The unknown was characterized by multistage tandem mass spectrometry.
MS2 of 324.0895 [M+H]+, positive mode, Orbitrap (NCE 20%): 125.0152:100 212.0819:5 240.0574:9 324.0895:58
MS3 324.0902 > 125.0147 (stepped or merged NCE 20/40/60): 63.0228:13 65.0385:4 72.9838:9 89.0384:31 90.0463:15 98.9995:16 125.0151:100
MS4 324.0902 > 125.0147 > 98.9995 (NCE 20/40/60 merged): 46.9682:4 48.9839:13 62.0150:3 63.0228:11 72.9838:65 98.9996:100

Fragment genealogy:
C18H15ClN3O+ -(C11H9N3O)-> C7H6Cl+ -(C2H2)-> C5H4Cl+
FORMULA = C18H14ClN3O
SMILES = Cc1nnc(-c2cc3ccccc3n2Cc2ccccc2Cl)o1
